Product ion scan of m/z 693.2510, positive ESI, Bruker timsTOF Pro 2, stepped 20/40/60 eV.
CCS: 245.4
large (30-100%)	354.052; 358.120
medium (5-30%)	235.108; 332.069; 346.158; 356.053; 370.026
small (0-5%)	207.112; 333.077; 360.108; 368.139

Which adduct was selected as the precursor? [2M+Na]+. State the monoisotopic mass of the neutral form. 335.1304. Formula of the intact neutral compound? C16H21N3O3S. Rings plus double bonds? 8. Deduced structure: N#Cc1cccc(CS(=O)(=O)NCCCN2CCCCC2=O)c1. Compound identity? 1-(3-cyanophenyl)-N-[3-(2-oxopiperidin-1-yl)propyl]methanesulfonamide.
